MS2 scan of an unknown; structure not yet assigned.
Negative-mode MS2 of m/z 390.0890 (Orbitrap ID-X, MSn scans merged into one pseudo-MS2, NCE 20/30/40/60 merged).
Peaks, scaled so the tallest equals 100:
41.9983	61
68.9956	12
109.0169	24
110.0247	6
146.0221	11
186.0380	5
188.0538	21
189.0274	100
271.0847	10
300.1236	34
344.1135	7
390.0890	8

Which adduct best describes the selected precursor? [M-H]-
What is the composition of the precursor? C19H15F3N3OS-
What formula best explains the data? C19H16F3N3OS
functional_groups: amide, benzene ring, pyridine, thiazole, trifluoromethyl
Structure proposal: Cc1sc(CCNC(=O)c2ccc(C(F)(F)F)nc2)nc1-c1ccccc1
